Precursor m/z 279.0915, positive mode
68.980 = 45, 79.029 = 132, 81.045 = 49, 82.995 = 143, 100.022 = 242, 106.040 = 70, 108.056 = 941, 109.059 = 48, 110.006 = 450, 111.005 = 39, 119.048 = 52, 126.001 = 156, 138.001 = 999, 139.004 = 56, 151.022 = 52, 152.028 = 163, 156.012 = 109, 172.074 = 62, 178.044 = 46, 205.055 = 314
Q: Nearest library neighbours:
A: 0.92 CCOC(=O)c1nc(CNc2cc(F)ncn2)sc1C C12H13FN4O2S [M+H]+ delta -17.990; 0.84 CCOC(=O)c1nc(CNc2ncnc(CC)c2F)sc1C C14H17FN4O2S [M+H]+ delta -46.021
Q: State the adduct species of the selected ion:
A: [M+H]+
Q: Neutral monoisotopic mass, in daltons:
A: 278.0837
Q: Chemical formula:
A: C12H14N4O2S
Q: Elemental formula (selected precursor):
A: C12H15N4O2S+
Q: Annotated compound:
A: ethyl 5-methyl-2-{[(pyrazin-2-yl)amino]methyl}-1,3-thiazole-4-carboxylate
Q: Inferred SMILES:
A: CCOC(=O)c1nc(CNc2cnccn2)sc1C
Q: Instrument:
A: Bruker timsTOF Pro 2
Q: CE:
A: 40 eV
Q: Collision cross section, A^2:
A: 161.1
